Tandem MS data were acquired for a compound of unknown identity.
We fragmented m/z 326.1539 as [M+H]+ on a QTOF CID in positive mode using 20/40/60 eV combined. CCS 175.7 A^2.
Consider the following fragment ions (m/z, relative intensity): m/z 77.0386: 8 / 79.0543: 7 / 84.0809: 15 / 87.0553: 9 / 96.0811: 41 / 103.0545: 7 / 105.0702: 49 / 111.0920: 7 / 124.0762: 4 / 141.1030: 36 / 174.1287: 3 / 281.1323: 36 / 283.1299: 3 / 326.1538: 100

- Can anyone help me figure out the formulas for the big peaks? 281.1323 C14H21N2O2S+, 141.1030 C7H13N2O+, 105.0702 C8H9+, 96.0811 C6H10N+, 84.0809 C5H10N+
- formula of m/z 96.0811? C6H10N+
- What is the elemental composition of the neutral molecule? C15H23N3O3S
- Structure, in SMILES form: N1(CC(N)=O)CCC(NS(=O)(=O)CCc2ccccc2)CC1
